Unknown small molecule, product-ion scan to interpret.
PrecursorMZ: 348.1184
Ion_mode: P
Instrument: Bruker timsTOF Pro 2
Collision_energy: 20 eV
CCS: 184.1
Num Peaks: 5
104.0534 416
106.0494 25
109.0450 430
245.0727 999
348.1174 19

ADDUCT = [M+H]+
FORMULA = C17H18FN3O2S
SMILES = c1(NC(=O)N2CCSCC2)cccn(Cc2ccc(F)cc2)c1=O
NAME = N-{1-[(4-fluorophenyl)methyl]-2-oxo-1,2-dihydropyridin-3-yl}thiomorpholine-4-carboxamide
